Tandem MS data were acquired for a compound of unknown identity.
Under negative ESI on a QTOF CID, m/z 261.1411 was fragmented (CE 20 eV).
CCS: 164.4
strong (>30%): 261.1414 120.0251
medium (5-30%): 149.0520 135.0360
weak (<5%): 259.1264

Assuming [M-H]-, subtracting the adduct gives 261.1411 + 1.0073 = 262.1484 Da for the neutral.
formula_candidates=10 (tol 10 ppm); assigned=C15H19FN2O; error=+0.9 ppm; rdbe=7
Going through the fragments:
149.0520 C8H6FN2-, loss of C7H12O
135.0360 C7H4FN2-, loss of C8H14O
120.0251 C7H3FN-, loss of C8H15NO
Cleaved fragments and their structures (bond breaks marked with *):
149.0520 *CNc1cccc(F)c1C#N
135.0360 *Nc1cccc(F)c1C#N
120.0251 *c1cccc(F)c1C#N
Confirmed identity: 2-[(2-cyclohexyl-2-hydroxyethyl)amino]-6-fluorobenzonitrile, C15H19FN2O, N#Cc1c(F)cccc1NCC(O)C1CCCCC1
